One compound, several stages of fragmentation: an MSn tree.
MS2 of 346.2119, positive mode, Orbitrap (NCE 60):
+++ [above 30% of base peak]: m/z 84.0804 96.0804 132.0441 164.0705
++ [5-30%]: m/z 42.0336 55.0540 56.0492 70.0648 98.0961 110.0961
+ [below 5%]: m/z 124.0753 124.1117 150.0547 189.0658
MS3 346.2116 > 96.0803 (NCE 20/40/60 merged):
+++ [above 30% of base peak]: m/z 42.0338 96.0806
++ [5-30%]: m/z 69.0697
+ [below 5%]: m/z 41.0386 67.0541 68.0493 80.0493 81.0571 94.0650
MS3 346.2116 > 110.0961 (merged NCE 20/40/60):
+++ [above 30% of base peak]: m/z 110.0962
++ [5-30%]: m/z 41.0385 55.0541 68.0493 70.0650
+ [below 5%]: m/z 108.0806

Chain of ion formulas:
C19H28N3O3+ -(C13H18N2O3)-> C6H10N+
C19H28N3O3+ -(C12H16N2O3)-> C7H12N+
adduct	[M+H]+
formula	C19H27N3O3
smiles	c1(C(=O)OC)ccccc1NC(=O)CN1CCC(N2CCCC2)CC1
name	methyl 2-({[4-(1-pyrrolidinyl)-1-piperidinyl]acetyl}amino)benzoate
